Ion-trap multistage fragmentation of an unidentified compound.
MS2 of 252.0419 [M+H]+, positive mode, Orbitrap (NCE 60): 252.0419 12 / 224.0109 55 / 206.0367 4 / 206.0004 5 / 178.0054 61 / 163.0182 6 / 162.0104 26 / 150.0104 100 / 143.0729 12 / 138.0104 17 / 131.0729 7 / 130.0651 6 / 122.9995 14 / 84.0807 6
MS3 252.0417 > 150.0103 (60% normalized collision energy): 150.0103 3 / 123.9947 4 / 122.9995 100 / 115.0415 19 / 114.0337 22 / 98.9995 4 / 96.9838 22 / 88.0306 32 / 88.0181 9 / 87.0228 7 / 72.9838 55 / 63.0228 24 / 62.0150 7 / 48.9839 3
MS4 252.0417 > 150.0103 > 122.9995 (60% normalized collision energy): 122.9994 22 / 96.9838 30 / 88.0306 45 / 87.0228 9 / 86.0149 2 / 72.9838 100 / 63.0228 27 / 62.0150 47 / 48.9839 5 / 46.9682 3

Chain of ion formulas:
C12H11ClNO3+ -(C4H6O3)-> C8H5ClN+ -(CHN)-> C7H4Cl+
FORMULA	C12H10ClNO3
SMILES	CCn1cc(C(=O)O)c(=O)c2cc(Cl)ccc21
